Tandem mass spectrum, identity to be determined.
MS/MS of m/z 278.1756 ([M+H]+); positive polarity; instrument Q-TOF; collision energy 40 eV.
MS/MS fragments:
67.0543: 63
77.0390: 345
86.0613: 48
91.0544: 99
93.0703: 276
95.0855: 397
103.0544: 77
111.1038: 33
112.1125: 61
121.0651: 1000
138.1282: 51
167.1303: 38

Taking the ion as [M+H]+, the neutral mass is 278.1756 - 1.0073 = 277.1683 Da.
Formula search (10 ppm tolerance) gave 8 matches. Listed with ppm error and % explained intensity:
C9H23N7OS -0.6 ppm, 36%
C16H23NO3 +1.9 ppm, 97%
C10H24N5O2P +5.6 ppm, 36%
C14H20FN5 -7.0 ppm, 57%
C9H20FN7O2 +7.5 ppm, 36%
Of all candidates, C16H23NO3 explains the product ions best (+1.9 ppm, RDBE 6).
Here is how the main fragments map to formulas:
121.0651 C8H9O+, loss of C8H15NO2
95.0855 C7H11+, loss of C9H13NO3
93.0703 C7H9+, loss of C9H15NO3
91.0544 C7H7+, loss of C9H17NO3
77.0390 C6H5+, loss of C10H19NO3; phenyl
Taken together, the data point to CC(Oc1ccccc1)C(=O)NCC1CCCCC1O (C16H23NO3).
